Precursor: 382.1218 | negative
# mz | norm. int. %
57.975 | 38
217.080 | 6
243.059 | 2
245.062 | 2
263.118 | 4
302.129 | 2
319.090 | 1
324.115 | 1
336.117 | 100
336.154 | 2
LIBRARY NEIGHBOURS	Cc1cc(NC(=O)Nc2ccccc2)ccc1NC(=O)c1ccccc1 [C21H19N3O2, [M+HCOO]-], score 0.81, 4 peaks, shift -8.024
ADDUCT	[M+HCOO]-
FORMULA	C19H19N3OS
PRECURSOR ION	C20H20N3O3S-
FRAGMENTS	336.117 C19H18N3OS-; 263.118 C17H15N2O-; 217.080 C12H13N2S-; 57.975 CNS-
SMILES	CC1=C(C(=O)Nc2ccccc2)C(c2ccccc2)NC(=S)N1C
INSTRUMENT	Orbitrap ID-X
COLLISION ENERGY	20% (normalized)
